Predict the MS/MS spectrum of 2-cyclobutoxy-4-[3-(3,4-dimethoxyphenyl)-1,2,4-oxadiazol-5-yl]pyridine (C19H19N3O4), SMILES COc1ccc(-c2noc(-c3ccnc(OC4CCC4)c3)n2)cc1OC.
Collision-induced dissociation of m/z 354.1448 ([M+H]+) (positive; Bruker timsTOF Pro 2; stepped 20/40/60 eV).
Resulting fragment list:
77.027 Th / 2
94.029 Th / 10
95.037 Th / 24
122.024 Th / 22
135.056 Th / 2
163.051 Th / 7
178.075 Th / 8
300.099 Th / 100
312.098 Th / 3
354.145 Th / 14
CCS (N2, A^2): 195.1
